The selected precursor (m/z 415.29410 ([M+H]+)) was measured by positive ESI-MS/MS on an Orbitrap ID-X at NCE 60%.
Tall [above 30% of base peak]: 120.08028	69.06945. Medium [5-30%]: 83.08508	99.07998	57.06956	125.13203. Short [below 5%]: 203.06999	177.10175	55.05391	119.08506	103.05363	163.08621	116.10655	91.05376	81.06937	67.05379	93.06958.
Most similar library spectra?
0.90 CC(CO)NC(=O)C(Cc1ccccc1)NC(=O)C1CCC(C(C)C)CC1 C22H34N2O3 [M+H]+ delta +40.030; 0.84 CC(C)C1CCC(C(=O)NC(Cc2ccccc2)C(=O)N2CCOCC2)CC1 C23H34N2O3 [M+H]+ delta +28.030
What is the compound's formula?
C25H38N2O3
Which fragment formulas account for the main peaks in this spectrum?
177.10175 C10H13N2O+, 125.13203 C9H17+, 120.08028 C8H10N+, 99.07998 C6H11O+, 83.08508 C6H11+, 69.06945 C5H9+, 57.06956 C4H9+, 55.05391 C4H7+
Signature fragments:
120.08028 = phenylalanine immonium; 57.06956 = butyl cation
Which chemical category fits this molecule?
Organic acids and derivatives / Carboxylic acids and derivatives
SMILES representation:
CC(C)C1CCC(C(=O)NC(Cc2ccccc2)C(=O)NCC2CCOCC2)CC1
Name:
trans-N-[(2R)-1-(oxan-4-ylmethylamino)-1-oxo-3-phenylpropan-2-yl]-4-propan-2-ylcyclohexane-1-carboxamide
